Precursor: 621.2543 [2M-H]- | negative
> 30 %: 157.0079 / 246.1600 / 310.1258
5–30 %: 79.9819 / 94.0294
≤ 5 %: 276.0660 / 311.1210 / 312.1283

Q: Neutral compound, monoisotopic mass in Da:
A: 311.1304
Q: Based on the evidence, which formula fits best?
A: C14H21N3O3S
Q: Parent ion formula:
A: C28H41N6O6S2-
Q: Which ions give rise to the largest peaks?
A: 157.0079 C5H5N2O2S-, 79.9819 H2NO2S-
Q: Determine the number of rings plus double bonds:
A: 6
Q: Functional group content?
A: amide, sulfonamide, pyridine
Q: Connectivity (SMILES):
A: CC1(C)C(CNC(=O)c2ccnc(S(N)(=O)=O)c2)C1(C)C
Q: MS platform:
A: Bruker timsTOF Pro 2
Q: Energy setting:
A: 60 eV
Q: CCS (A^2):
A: 243.3
